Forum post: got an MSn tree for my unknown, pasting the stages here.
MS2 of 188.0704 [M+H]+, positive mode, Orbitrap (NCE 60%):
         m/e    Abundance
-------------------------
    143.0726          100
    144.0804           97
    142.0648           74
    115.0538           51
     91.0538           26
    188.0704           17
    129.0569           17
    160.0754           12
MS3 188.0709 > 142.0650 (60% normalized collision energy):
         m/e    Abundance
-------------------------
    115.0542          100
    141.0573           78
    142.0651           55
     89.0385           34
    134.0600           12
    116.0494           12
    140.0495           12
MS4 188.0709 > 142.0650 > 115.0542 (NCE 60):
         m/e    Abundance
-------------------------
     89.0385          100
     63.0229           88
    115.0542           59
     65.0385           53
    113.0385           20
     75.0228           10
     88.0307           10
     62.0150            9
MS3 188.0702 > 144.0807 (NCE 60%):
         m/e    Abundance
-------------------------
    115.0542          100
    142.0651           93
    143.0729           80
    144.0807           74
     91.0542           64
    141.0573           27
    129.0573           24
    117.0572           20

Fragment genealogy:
C11H10NO2+ -(CH2O2)-> C10H8N+ -(CHN)-> C9H7+
C11H10NO2+ -(CO2)-> C10H10N+
What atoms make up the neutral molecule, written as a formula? C11H9NO2. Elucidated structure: Cc1ccc(C(=O)O)c2cccnc12.
